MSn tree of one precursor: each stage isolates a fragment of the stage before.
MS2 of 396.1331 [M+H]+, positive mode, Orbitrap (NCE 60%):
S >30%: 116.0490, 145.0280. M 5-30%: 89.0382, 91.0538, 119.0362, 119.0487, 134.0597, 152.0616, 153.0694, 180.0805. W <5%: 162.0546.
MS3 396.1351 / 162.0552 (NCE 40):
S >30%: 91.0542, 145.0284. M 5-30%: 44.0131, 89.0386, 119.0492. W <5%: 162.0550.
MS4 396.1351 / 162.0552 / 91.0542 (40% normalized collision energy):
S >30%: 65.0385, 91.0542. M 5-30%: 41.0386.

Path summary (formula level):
C24H18N3O3+, minus C15H10N2O gives C9H8NO2+, minus C2HNO2 gives C7H7+
formula: C24H17N3O3
smiles: c12ccccc1oc(C(=O)NN=Cc1ccc(OCc3ccccc3C#N)cc1)c2
